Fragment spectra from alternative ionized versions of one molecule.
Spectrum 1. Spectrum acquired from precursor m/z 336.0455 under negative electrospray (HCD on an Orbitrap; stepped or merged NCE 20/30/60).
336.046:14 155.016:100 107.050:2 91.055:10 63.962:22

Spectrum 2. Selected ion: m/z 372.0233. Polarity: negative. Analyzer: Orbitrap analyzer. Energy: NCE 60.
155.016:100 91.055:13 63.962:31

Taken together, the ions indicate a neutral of 337.0528 from 336.0455 as [M-H]-, 337.0539 from 372.0233 as [M+Cl]-.
{"formula": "C16H16ClNO3S", "fragments": "from the [M-H]- precursor, 91.055 C7H7-, 63.962 O2S-", "smiles": "Cc1ccc(S(=O)(=O)CCC(=O)Nc2ccc(Cl)cc2)cc1"}
